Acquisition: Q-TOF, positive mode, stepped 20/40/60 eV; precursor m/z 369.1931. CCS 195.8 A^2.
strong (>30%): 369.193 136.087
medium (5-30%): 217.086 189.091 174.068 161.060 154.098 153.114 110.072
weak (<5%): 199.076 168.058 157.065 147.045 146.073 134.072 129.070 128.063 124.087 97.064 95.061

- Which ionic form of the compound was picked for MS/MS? [M+H]+
- Monoisotopic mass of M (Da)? 368.1848
- What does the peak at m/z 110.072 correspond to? C5H8N3+
- Formula: C20H24N4O3
- Number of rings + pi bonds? 11
- Give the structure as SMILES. COc1ccc2c(c1)C1(CCO2)CC1C(=O)NC1CCc2nc(C)nn2C1
